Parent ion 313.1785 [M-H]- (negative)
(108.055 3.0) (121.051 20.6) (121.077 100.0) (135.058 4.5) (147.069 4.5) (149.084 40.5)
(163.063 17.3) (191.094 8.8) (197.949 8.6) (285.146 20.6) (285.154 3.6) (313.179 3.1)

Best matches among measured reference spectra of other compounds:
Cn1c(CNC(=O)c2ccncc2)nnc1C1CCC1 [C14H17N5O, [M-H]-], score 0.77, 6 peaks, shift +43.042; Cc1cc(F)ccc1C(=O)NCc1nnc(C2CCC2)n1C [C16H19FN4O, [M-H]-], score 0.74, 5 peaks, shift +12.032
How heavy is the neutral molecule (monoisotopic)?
314.1855
Proposed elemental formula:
C16H22N6O
Annotated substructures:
amide, pyrazole
SMILES:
Cn1nc(C2CC2)cc1C(=O)NCc1nnc(C2CCC2)n1C
Which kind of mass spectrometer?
Bruker timsTOF Pro 2
Which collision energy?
40 eV
Collision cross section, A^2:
188.0
